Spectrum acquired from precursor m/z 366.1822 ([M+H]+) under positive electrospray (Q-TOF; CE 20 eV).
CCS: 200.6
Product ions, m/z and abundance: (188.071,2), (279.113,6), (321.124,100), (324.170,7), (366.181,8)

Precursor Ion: C21H24N3O3+
Neutral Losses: C2H2O (ketene) to 324.170, C2H7N (dimethylamine or ethylamine) to 321.124
Formula: C21H23N3O3
Rdbe: 12
Smiles: Cc1ccc(C(=O)NCC)cc1NC(=O)c1ccc2c(c1)CCN2C(C)=O
